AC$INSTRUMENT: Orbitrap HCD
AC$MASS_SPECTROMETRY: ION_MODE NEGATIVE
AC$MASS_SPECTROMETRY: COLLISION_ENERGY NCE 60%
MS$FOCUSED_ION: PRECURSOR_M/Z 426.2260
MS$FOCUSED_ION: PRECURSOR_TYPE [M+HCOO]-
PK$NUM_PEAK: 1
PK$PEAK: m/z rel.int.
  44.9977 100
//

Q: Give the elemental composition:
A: C20H27N7O
Q: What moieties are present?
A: amide; pyridine; piperidine; pyrazole
Q: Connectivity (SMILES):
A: Cc1nc2c(c(C)nn2C)c(C)c1CC(=O)N1CCCC(Cn2ccnn2)C1
